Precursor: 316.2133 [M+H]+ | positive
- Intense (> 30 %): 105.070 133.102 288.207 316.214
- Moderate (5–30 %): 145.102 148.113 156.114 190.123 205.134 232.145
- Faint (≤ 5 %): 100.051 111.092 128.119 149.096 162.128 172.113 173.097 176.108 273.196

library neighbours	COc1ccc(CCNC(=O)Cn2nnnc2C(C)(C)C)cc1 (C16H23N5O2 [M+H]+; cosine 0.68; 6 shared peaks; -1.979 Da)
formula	C17H25N5O
precursor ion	C17H26N5O+
smiles	Cc1ccccc1CC(C)NC(=O)Cn1nnnc1C(C)(C)C
name	2-(5-tert-butyl-1H-1,2,3,4-tetrazol-1-yl)-N-[1-(2-methylphenyl)propan-2-yl]acetamide
instrument	Bruker timsTOF Pro 2
collision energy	20 eV
ccs	181.1
